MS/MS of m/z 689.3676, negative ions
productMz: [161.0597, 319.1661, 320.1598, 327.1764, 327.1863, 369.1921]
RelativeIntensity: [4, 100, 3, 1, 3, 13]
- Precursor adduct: [2M-H]-
- MONOISOTOPIC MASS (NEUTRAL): 345.1875
- So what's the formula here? C19H27N3OS
- Which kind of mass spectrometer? Bruker timsTOF Pro 2
- CE: 40 eV
- Collision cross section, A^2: 261.4
